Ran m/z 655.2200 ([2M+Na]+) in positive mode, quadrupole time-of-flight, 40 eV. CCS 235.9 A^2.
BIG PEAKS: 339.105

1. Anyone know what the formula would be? C13H15F3N4O2
